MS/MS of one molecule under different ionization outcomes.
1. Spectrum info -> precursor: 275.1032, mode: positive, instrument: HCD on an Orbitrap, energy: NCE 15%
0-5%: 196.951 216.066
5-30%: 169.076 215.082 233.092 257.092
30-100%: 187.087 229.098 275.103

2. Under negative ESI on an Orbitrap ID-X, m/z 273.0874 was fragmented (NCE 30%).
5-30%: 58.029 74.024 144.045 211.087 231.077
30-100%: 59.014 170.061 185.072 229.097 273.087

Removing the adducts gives 274.0959 from 275.1032 as [M+H]+, 274.0947 from 273.0874 as [M-H]-.
formula: C14H14N2O4
fragments: from the [M+H]+ precursor, 257.092 C14H13N2O3+; 233.092 C12H13N2O3+; 229.098 C13H13N2O2+; 215.082 C12H11N2O2+; 187.087 C11H11N2O+
class: Amino acids, peptides, and analogues
smiles: CC(=O)NC(Cc1c[nH]c2ccccc(=O)c12)C(=O)O
